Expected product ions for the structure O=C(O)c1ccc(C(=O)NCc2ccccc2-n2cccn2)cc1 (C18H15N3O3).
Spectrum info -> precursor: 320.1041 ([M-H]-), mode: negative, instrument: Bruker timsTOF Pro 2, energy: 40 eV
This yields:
peak_mz	Relative intensity	label
67.031	9.2	C3H3N2-
102.035	19.7	C7H4N-
116.050	83.0	C8H6N-
119.038	3.2	C7H5NO-
120.044	2.8	C7H6NO-
126.034	2.3	C9H4N-
144.045	100.0	C9H6NO-
171.056	4.7
221.109	2.9
Collision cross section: 189.0
